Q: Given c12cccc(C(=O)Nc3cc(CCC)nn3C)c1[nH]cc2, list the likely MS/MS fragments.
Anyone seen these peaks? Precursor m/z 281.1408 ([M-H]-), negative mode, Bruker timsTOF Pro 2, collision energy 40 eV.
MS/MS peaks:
116.0503	100
281.1414	29
252.1019	20
123.0799	18
138.1033	13
237.0784	10
115.0424	10
265.1093	8
209.0724	6
182.0611	6
141.0453	3
238.1354	3
220.0750	3
169.0409	3
114.0342	3
136.0876	2
Ion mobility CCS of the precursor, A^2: 170.8
